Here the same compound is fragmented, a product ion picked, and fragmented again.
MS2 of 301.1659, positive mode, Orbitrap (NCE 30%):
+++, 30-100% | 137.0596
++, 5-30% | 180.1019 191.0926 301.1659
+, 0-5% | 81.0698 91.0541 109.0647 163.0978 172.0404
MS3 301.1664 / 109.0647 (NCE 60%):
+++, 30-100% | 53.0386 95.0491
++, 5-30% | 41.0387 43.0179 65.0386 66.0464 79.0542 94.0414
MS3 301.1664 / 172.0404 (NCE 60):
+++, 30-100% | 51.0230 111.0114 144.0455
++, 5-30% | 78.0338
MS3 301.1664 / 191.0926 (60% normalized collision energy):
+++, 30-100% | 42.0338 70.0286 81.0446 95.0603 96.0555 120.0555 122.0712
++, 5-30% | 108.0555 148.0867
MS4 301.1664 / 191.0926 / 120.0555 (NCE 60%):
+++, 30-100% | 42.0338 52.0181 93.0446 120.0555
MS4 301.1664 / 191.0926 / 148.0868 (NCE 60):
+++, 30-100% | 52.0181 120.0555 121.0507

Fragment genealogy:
C16H21N4O2+, minus C9H12N4O gives C7H9O+
C16H21N4O2+, minus C7H10O gives C9H11N4O+, minus C3H5NO gives C6H6N3+
C16H21N4O2+, minus C7H10O gives C9H11N4O+, minus CHNO gives C8H10N3+
{"adduct": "[M+H]+", "formula": "C16H20N4O2", "smiles": "N1(C(=O)c2occc2C(C)C)CCN(c2cccnn2)CC1"}
